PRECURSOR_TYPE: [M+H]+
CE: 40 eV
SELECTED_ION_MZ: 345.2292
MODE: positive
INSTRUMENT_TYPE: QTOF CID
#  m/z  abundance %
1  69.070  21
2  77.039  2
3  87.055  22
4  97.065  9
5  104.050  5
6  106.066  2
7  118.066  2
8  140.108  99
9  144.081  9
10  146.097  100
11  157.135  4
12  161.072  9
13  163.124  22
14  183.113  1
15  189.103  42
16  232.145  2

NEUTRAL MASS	344.2212
PRECURSOR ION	C19H29N4O2+
FORMULA	C19H28N4O2
NAME	N-(2-{[(1-phenylpyrrolidin-3-yl)carbamoyl]amino}ethyl)cyclopentanecarboxamide
SMILES	O=C(NCCNC(=O)C1CCCC1)NC1CCN(c2ccccc2)C1
